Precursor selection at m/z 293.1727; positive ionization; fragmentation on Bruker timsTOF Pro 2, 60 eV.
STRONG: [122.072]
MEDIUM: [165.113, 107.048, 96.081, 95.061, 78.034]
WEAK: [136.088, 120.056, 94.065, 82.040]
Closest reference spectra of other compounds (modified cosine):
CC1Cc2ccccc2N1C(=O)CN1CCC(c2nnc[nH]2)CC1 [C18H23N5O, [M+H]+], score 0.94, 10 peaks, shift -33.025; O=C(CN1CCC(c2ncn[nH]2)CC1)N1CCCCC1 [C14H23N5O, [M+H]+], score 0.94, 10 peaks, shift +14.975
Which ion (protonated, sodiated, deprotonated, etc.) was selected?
[M+H]+
Possible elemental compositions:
C13H20N6O2 (+2.2 ppm), C11H25N4O3P (-3.4 ppm), C8H21ClN10 (+5.2 ppm); 18 CHNOPSFCl formulas within 10 ppm
Formula:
C13H20N6O2
Exercise: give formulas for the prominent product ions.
122.072 C6H8N3+; 107.048 C7H7O+; 96.081 C6H10N+; 95.061 C5H7N2+; 78.034 C5H4N+
How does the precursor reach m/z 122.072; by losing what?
C7H13N3O2
What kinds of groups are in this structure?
amide; lactam; tertiary amine; piperidine; piperazine
Propose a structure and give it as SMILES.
O=C1CN(C(=O)CN2CCC(c3nnc[nH]3)CC2)CCN1
